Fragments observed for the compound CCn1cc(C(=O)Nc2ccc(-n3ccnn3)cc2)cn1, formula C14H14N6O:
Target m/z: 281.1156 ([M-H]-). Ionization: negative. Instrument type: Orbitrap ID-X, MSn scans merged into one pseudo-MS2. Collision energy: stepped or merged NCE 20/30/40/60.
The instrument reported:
41.9984 (31, CNO-), 65.0144 (13, C3HN2-), 67.0300 (14, C3H3N2-), 95.0613 (14, C5H7N2-), 130.0536 (16), 131.0615 (100), 157.0407 (77), 281.1156 (17, C14H13N6O-)
